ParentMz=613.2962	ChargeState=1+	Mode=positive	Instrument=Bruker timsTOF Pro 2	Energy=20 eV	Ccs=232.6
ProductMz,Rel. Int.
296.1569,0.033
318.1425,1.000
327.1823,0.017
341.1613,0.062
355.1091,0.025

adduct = [2M+Na]+
formula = C14H21N3O4
